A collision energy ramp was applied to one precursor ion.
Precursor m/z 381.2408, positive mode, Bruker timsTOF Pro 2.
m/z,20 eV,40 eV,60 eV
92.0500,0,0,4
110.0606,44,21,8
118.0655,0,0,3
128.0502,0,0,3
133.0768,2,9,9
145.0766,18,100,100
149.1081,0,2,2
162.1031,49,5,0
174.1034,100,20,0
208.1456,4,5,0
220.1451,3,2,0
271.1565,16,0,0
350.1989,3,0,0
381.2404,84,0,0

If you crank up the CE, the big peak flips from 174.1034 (C10H12N3+) to 145.0766 (C9H9N2+).
Question: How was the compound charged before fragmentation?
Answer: [M+H]+
Question: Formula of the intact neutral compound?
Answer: C21H28N6O
Question: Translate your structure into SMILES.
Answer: Cc1nn(C)c(C)c1C1C(CNCc2nc3ccccc3n2C)CC(=O)N1C
